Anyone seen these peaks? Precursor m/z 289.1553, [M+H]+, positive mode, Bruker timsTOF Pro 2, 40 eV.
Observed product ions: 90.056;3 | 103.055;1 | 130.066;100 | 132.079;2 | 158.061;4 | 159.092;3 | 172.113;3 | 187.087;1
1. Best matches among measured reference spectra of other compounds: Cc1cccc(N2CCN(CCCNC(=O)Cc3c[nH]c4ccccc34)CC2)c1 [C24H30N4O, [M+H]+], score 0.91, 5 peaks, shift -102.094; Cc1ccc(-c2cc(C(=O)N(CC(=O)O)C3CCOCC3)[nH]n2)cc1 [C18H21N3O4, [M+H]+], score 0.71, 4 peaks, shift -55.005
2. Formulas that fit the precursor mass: C8H22ClFN6O2 (+1.2 ppm), C16H20N2O3 (+2.2 ppm), C13H24ClF3O (+4.3 ppm), C11H20F4N2O2 (+6.7 ppm), C16H20F4 (-7.3 ppm); 20 CHNOPSFCl formulas within 10 ppm
3. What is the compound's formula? C16H20N2O3
4. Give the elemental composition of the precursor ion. C16H21N2O3+
5. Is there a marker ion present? 130.066 = indolylmethyl (quinolinium)
6. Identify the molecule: propan-2-yl 3-[2-(1H-indol-3-yl)acetamido]propanoate
7. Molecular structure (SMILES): CC(C)OC(=O)CCNC(=O)Cc1c[nH]c2ccccc12
